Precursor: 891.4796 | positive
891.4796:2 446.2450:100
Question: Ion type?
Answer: [2M+H]+
Question: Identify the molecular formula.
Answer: C27H31N3O3
Question: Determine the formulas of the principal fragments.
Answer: 446.2450 C27H32N3O3+
Question: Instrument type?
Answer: Bruker timsTOF Pro 2
Question: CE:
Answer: 20 eV
Question: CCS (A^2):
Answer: 288.9
